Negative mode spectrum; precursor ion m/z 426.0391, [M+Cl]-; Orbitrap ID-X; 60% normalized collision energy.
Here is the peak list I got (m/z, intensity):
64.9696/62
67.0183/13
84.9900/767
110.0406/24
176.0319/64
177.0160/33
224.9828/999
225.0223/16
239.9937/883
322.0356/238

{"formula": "C16H16F3NO5S", "smiles": "O=S(=O)(NCC(O)(c1ccco1)C1CC1)c1ccc(OC(F)(F)F)cc1"}
